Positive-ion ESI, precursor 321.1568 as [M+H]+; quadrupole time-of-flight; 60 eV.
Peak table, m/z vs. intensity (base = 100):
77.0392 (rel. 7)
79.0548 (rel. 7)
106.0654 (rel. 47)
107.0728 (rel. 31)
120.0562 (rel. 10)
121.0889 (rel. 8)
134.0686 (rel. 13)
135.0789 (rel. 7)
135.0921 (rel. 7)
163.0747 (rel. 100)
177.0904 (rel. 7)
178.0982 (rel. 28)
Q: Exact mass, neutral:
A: 320.1485
Q: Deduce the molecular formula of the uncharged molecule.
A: C15H20N4O4
Q: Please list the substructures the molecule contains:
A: ester; amide; methoxy; pyridine; pyrazole
Q: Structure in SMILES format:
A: COC(=O)C(C)NC(=O)COc1nn(C)c2nc(C)cc(C)c12
